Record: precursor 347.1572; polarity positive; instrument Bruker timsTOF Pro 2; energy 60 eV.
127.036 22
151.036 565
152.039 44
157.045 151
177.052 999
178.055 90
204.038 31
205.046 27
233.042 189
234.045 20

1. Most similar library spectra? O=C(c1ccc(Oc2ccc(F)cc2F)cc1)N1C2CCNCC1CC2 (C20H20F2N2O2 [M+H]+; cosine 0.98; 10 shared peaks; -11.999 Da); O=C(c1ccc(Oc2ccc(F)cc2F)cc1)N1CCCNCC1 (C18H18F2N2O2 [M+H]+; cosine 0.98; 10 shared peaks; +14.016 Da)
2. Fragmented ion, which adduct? [M+H]+
3. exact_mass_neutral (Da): 346.1493
4. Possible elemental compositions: C19H20F2N2O2 (+1.8 ppm), C12H28FN2O4PS (+2.3 ppm), C18H25ClF2O2 (-3.4 ppm), C16H27ClN2O2S (+5.0 ppm), C25H18N2 (+8.4 ppm); 67 CHNOPSFCl formulas within 10 ppm
5. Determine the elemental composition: C19H20F2N2O2
6. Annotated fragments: 233.042 C13H7F2O2+; 177.052 C11H7F2+; 157.045 C11H6F+
7. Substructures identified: amide; secondary amine; benzene ring; piperidine; aryl fluoride
8. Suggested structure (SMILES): CNC1CCN(C(=O)c2ccc(Oc3ccc(F)cc3F)cc2)CC1
9. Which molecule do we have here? 1-[4-(2,4-difluorophenoxy)benzoyl]-N-methylpiperidin-4-amine
